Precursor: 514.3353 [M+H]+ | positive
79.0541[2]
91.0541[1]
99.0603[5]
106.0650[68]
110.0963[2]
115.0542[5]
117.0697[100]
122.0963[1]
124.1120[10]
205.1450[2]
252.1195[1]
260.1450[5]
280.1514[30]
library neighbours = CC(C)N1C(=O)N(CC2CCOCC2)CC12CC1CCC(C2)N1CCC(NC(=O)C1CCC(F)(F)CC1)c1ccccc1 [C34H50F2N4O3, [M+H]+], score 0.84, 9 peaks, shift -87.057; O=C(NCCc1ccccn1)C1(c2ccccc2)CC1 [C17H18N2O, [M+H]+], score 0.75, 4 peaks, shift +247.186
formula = C29H41F2N5O
name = Maraviroc
smiles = C1(C(=O)NC(CCN2C3CCC2CC(n2c(C)nnc2C(C)C)C3)c2ccccc2)CCC(F)(F)CC1
instrument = Orbitrap ID-X
collision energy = NCE 60
